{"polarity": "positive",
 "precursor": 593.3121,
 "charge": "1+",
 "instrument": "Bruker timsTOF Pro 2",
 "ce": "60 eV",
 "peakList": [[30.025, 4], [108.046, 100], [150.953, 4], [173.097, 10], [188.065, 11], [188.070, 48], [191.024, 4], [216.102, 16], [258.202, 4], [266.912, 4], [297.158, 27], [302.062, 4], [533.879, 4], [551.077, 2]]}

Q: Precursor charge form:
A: [2M+H]+
Q: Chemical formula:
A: C18H20N2O2
Q: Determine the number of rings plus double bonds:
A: 10
Q: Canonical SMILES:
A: Cc1[nH]ccc1C(=O)N1CCC2(CCc3ccccc3O2)C1
